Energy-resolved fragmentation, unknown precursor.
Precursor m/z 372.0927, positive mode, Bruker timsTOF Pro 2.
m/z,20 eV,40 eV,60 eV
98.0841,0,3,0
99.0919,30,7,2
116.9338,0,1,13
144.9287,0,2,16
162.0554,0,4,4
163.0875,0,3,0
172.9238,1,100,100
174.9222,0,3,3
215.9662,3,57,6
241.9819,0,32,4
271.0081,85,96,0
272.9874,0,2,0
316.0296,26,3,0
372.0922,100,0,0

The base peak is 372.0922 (C15H23BrN3O3+) when the collision energy is low and 172.9238 (C5H2BrO2+) when it is high.
1. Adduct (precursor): [M+H]+
2. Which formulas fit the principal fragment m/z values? 316.0296 C11H15BrN3O3+; 271.0081 C10H12BrN2O2+; 241.9819 C9H9BrNO2+; 215.9662 C7H7BrNO2+; 172.9238 C5H2BrO2+; 144.9287 C4H2BrO+; 116.9338 C3H2Br+; 99.0919 C5H11N2+
3. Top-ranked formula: C15H22BrN3O3
4. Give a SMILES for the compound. N1(CC(=O)NC(C)(C)C)CCN(C(=O)c2coc(Br)c2)CC1
